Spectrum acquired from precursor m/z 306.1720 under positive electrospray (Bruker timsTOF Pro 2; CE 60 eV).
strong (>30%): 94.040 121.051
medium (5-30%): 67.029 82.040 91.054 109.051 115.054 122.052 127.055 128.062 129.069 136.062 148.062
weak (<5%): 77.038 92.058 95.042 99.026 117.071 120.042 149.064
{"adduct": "[M+H]+", "neutral_mass": "305.1640", "formula": "C18H19N5", "precursor_ion": "C18H20N5+", "fragments": "148.062 C6H6N5+; 129.069 C10H9+; 128.062 C10H8+; 121.051 C5H5N4+; 91.054 C7H7+", "smiles": "c1ccc(C2N(c3nccn4cnnc34)CC23CCCC3)cc1", "name": "1-phenyl-2-{[1,2,4]triazolo[4,3-a]pyrazin-8-yl}-2-azaspiro[3.4]octane"}
